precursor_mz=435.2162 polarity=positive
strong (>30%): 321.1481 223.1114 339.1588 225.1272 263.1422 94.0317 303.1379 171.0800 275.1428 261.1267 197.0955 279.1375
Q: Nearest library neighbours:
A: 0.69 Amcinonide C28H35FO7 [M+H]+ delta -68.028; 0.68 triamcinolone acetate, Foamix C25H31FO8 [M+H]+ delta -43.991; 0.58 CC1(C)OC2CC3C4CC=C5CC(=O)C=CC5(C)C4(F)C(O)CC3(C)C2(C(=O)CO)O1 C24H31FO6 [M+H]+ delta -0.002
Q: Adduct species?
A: [M+H]+
Q: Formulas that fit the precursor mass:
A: C17H28F2N6O5 (0.0 ppm), C17H34ClF3N4OS (-1.1 ppm), C24H31FO6 (-3.6 ppm); 73 CHNOPSFCl formulas within 5 ppm
Q: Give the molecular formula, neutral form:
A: C24H31FO6
Q: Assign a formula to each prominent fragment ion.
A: 339.1588 C21H23O4+, 321.1481 C21H21O3+, 303.1379 C21H19O2+, 279.1375 C19H19O2+, 225.1272 C16H17O+, 223.1114 C16H15O+, 197.0955 C14H13O+, 171.0800 C12H11O+
Q: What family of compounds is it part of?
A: Hydroxysteroids
Q: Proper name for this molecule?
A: flunisolide
Q: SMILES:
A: CC1(C)OC2CC3C4CC(F)C5=CC(=O)C=CC5(C)C4C(O)CC3(C)C2(C(=O)CO)O1
Q: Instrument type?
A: Orbitrap ID-X
Q: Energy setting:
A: NCE 20%
